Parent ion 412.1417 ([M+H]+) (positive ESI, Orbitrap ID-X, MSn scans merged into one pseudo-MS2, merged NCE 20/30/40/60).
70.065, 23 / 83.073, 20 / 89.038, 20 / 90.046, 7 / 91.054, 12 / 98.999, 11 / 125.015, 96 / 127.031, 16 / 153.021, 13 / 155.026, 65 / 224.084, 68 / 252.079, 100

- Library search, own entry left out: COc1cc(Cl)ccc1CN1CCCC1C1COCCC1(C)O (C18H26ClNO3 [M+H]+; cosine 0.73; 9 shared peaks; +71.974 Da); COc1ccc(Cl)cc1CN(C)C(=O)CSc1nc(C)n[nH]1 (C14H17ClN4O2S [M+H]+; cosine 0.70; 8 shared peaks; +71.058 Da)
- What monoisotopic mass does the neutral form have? 411.1350
- Possible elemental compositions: C18H26ClF3NO2P (+0.6 ppm), C22H22ClN3O3 (-1.3 ppm), C20H26FNO3S2 (+1.5 ppm), C15H21F4N5O2S (-1.9 ppm), C23H25NO2S2 (+4.3 ppm); 78 CHNOPSFCl formulas within 5 ppm
- Composition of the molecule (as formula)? C22H22ClN3O3
- What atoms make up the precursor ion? C22H23ClN3O3+
- Formula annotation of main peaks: 252.079 C13H15ClNO2+; 224.084 C12H15ClNO+; 155.026 C8H8ClO+; 127.031 C7H8Cl+; 125.015 C7H6Cl+; 89.038 C7H5+; 83.073 C5H9N+; 70.065 C4H8N+
- What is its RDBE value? 13
- Moieties: amide; benzene ring; pyrrolidine; aryl chloride
- 2D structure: Clc1ccc(OCC(=O)N2CCCC2c2nc(-c3cccc(C)c3)no2)c(C)c1
- Identify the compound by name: 2-(4-CHLORO-2-METHYLPHENOXY)-1-{2-[3-(3-METHYLPHENYL)-1,2,4-OXADIAZOL-5-YL]PYRROLIDIN-1-YL}ETHAN-1-ONE
